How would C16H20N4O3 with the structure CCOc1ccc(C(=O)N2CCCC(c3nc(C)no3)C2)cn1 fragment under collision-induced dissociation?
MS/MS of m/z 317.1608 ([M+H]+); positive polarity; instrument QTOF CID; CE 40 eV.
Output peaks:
94.0293, 9 "C5H4NO+"
122.0242, 100 "C6H4NO2+"
139.0870, 3 "C7H11N2O+"
150.0555, 20 "C8H8NO2+"
168.1132, 2 "C8H14N3O+"
